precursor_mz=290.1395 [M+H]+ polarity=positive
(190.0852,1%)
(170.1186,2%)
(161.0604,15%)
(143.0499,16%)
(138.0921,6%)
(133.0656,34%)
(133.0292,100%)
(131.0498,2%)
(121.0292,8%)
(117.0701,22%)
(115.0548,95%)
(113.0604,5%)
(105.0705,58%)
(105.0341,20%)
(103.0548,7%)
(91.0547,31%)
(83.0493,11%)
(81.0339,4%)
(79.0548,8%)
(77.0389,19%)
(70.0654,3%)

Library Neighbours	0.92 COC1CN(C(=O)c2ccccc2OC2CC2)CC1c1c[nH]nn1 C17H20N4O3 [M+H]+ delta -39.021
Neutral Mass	289.1314
Formula	C16H19NO4
Fragments	133.0292 C8H5O2+; 115.0548 C9H7+; 105.0705 C8H9+
Smiles	COC(=O)C1(CNC(=O)c2ccccc2OC2CC2)CC1
Name	methyl 1-{[(2-cyclopropoxyphenyl)formamido]methyl}cyclopropane-1-carboxylate
Instrument	Bruker timsTOF Pro 2
Collision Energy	40 eV
Ccs	166.1
